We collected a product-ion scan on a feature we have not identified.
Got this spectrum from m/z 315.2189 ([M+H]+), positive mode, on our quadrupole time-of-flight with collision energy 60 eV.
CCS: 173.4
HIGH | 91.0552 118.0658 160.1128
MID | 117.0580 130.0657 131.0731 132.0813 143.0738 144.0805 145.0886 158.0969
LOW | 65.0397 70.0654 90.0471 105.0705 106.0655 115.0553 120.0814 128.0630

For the [M+H]+ case the neutral comes to 315.2189 - 1.0073 = 314.2116 Da.
Tolerance 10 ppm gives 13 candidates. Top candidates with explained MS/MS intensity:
C18H26N4O +3.1 ppm, 100%
C8H24F2N10O +4.3 ppm, 40%
C11H23FN10 +8.0 ppm, 88%
Preferred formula C18H26N4O -- +3.1 ppm, RDBE 8, strongest fragment support.
MS2 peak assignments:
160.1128 C11H14N+, loss of C7H13N3O
158.0969 C11H12N+, loss of C7H15N3O
145.0886 C10H11N+, loss of C8H16N3O
144.0805 C10H10N+, loss of C8H17N3O
143.0738 C10H9N+, loss of C8H18N3O
130.0657 C9H8N+, loss of C9H19N3O
118.0658 C8H8N+, loss of C10H19N3O
117.0580 C8H7N+, loss of C10H20N3O
91.0552 C7H7+, loss of C11H20N4O; benzyl/tropylium
In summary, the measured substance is CCc1nnc(C(C)N(C)Cc2ccccc2N2CCCC2)o1, of composition C18H26N4O.
